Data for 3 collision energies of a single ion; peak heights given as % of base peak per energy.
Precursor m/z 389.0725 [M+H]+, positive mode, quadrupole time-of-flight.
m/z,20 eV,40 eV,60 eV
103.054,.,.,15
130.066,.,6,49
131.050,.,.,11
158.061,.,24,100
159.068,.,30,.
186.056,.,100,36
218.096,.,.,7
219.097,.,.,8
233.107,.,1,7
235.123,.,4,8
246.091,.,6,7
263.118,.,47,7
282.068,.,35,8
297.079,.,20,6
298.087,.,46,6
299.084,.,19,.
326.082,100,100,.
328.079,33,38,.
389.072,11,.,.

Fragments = 297.079 C17H14ClN2O+, 263.118 C17H15N2O+, 186.056 C11H8NO2+, 158.061 C10H8NO+, 130.066 C9H8N+
Formula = C19H17ClN2O3S
Smiles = Cc1nc(-c2ccco2)ccc1C(=O)Nc1ccc(Cl)c(CS(C)=O)c1
